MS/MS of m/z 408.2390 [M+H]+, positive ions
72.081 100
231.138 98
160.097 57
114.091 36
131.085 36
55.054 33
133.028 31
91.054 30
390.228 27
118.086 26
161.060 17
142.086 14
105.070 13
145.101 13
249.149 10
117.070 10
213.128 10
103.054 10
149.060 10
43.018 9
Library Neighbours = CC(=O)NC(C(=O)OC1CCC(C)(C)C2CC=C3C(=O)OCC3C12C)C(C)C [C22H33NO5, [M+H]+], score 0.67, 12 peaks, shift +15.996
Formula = C22H33NO6
Precursor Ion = C22H34NO6+
Diagnostic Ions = 72.081 = valine immonium
Class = Organoheterocyclic compounds > Naphthofurans
Np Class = Terpenoids > Sesquiterpenoids > Drimane sesquiterpenoids
Name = Berkedrimane B
Smiles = CC(=O)NC(C(=O)OC1CCC(C)(C)C2CC=C3C(=O)OCC3(O)C12C)C(C)C
Reported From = Penicillium solitum
Instrument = Orbitrap ID-X, MSn scans merged into one pseudo-MS2
Collision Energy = NCE 15/20/40/60 merged
